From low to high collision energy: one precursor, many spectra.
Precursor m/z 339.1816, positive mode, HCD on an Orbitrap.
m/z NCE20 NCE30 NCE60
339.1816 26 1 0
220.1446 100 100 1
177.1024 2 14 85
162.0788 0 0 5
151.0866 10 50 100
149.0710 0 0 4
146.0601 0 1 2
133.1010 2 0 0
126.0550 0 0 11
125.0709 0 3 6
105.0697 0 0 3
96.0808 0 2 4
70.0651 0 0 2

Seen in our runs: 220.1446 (C12H18N3O+) tops the low-energy scan, 151.0866 (C8H11N2O+) tops the high-energy scan.
How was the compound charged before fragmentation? [M+H]+. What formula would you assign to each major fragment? 220.1446 C12H18N3O+, 177.1024 C10H13N2O+, 151.0866 C8H11N2O+. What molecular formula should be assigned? C19H22N4O2. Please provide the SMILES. COc1ccnc(N2CCN(C(C)c3nc4ccccc4o3)CC2)c1.
